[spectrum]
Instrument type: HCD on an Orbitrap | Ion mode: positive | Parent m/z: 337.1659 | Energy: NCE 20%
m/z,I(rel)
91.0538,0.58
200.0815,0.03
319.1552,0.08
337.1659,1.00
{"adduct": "[M+H]+", "neutral_mass": "336.1586", "formula": "C19H20N4O2", "fragments": "319.1552 C19H19N4O+; 200.0815 C11H10N3O+; 91.0538 C7H7+", "neutral_losses": "H2O (water) to 319.1552", "smiles": "O=C(Nc1ccn(Cc2ccccc2)n1)c1noc2c1CCCCC2"}
